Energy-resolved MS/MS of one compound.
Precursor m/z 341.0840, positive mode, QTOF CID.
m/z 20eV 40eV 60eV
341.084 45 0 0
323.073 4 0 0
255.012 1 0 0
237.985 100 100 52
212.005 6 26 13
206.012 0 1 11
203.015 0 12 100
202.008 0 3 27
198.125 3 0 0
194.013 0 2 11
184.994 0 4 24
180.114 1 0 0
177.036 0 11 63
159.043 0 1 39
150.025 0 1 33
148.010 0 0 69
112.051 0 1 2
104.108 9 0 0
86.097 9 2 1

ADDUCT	[M+H]+
FRAGMENTS	237.985 C9H5ClN3OS+; 212.005 C8H7ClN3S+
FORMULA	C14H17ClN4O2S
SMILES	s1c(Cl)ccc1-c1ncc(NC(=O)NC(C)C(C)(C)O)cn1
NAME	1-[2-(5-chlorothiophen-2-yl)pyrimidin-5-yl]-3-[(2S)-3-hydroxy-3-methylbutan-2-yl]urea
